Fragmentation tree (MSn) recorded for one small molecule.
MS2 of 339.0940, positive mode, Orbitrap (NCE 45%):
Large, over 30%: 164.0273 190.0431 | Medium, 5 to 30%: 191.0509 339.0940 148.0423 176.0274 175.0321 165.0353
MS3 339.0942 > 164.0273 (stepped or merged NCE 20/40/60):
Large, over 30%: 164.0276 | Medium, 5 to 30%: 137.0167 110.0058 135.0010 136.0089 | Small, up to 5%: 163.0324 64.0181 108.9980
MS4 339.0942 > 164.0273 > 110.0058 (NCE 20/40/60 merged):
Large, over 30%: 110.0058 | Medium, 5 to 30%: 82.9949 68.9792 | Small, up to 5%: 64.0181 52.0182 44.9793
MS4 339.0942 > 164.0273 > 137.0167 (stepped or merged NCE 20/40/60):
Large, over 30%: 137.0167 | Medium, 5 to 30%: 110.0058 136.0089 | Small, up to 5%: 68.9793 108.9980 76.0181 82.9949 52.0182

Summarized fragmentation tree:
C14H19N4O2S2+ -(C7H13NO2S)-> C7H6N3S+ -(C2H2N2)-> C5H4NS+
C14H19N4O2S2+ -(C7H13NO2S)-> C7H6N3S+ -(CHN)-> C6H5N2S+
ADDUCT	[M+H]+
FORMULA	C14H18N4O2S2
SMILES	CN(CC1CN(c2ncnc3ccsc23)C1)S(=O)(=O)C1CC1
